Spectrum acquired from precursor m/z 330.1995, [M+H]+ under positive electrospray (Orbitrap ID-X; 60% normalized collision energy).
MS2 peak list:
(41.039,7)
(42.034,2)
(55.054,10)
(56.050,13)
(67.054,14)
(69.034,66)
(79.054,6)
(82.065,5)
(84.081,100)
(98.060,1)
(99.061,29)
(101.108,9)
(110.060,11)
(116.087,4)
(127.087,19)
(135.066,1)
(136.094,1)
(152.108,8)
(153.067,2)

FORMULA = C16H25F2N3O2
SMILES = O=C(NC1CCN(C(=O)C2CC2)CC1)NC1CCC(F)(F)CC1
